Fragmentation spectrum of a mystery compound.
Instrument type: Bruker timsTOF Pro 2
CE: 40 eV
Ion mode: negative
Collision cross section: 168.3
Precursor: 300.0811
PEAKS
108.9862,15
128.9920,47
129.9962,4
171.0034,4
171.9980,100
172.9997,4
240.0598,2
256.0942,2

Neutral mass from [M-H]-: 300.0811 + 1.0073 = 301.0884 Da.
Accurate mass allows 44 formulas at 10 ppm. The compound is C14H17ClFNO3 (+0.9 ppm, 6 rings plus double bonds).
Working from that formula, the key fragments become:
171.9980 C7H4ClFNO-, loss of C7H12O2
128.9920 C6H3ClF-, loss of C8H13NO3
Substructure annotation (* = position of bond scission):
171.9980 *NC(=O)c1ccc(Cl)c(F)c1
128.9920 *c1ccc(Cl)c(F)c1
Formula C14H17ClFNO3 - structure CC(C)C(C)(CC(=O)O)NC(=O)c1ccc(Cl)c(F)c1.
